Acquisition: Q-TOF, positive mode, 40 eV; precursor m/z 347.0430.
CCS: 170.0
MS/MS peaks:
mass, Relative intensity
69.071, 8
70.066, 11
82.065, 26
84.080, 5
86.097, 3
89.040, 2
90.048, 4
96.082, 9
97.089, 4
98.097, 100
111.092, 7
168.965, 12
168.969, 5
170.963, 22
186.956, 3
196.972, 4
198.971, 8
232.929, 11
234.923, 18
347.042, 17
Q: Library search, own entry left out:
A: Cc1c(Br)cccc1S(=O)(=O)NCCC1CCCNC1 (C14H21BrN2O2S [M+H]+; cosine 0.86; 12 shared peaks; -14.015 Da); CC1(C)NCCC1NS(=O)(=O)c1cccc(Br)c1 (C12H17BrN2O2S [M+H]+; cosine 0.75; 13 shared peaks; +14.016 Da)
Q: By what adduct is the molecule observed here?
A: [M+H]+
Q: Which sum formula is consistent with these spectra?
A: C13H19BrN2O2S
Q: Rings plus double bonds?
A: 5
Q: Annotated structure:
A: Cc1ccc(S(=O)(=O)NCC2CCCNC2)c(Br)c1
Q: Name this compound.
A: 2-bromo-4-methyl-N-[(piperidin-3-yl)methyl]benzene-1-sulfonamide
